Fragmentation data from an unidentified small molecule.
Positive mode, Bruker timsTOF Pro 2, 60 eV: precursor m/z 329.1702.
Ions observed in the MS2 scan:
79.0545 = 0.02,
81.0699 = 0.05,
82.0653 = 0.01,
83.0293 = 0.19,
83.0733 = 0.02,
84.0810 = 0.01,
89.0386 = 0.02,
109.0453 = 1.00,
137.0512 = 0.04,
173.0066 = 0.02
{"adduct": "[M+H]+", "precursor_ion": "C16H26FN2O2S+", "diagnostic_ions": "109.0453 = fluorobenzyl", "formula": "C16H25FN2O2S", "rdbe": "5", "smiles": "CC1(C)CC(NS(=O)(=O)c2ccc(F)c(C)c2)CC(C)(C)N1", "name": "4-fluoro-3-methyl-N-(2,2,6,6-tetramethylpiperidin-4-yl)benzene-1-sulfonamide"}
